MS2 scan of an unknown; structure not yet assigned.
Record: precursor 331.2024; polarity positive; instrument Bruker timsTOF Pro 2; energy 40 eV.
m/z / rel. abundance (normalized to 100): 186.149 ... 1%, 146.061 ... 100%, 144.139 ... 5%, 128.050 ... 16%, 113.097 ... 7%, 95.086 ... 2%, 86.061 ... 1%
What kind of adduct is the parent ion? [M+H]+. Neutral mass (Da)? 330.1943. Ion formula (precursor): C19H27N2O3+. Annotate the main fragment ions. 146.061 C9H8NO+, 144.139 C8H18NO+, 128.050 C9H6N+, 113.097 C7H13O+. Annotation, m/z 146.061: C9H8NO+. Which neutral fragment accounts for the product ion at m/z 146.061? C10H19NO2. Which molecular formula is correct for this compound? C19H26N2O3. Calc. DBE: 8. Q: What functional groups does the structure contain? amide; lactam; benzene ring. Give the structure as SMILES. C1(=O)CC(CC(=O)N(C)CCC2CCOCC2)c2ccccc2N1.
